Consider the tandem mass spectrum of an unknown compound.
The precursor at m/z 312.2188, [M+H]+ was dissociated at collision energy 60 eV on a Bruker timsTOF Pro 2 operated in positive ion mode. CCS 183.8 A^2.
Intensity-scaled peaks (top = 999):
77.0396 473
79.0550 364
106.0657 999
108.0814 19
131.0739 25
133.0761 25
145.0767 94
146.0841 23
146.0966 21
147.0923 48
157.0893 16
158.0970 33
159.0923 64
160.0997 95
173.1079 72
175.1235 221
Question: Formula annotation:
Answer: C18H25N5
Question: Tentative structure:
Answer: Cc1ccc(CNc2ccnc(C(C)C)n2)c(N2CCCC2)n1
